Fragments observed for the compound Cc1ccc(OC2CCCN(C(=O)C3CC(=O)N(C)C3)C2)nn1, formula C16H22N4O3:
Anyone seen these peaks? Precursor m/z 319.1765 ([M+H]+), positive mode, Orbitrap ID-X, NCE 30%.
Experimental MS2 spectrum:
|MZ|Relative intensity|Ion|
|:-:|:-:|:-:|
|44.049|7|C2H6N+|
|84.081|92|C5H10N+|
|156.138|14||
|166.086|26|C9H12NO2+|
|206.109|23||
|209.129|100|C11H17N2O2+|
